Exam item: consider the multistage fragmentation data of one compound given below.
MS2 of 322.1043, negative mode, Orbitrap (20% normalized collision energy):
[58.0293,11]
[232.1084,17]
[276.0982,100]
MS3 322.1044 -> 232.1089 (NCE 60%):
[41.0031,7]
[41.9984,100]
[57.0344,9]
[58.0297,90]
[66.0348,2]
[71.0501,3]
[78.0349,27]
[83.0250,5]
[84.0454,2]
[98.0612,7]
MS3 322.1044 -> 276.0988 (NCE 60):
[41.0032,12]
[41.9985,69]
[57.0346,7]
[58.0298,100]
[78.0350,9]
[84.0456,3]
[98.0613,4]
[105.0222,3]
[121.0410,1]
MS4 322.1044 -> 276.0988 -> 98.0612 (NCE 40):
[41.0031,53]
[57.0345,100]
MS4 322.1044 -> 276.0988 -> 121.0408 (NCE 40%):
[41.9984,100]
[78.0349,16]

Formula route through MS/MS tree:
C14H16N3O6- -(C2H2O4)-> C12H14N3O2-
C14H16N3O6- -(CH2O2)-> C13H14N3O4- -(C8H6N2O3)-> C5H8NO-
C14H16N3O6- -(CH2O2)-> C13H14N3O4- -(C7H9NO3)-> C6H5N2O-
- Precursor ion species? [M+HCOO]-
- So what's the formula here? C13H15N3O4
- Deduced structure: CC(=O)NC1CCN(C(=O)c2ccc(C(=O)O)nc2)C1
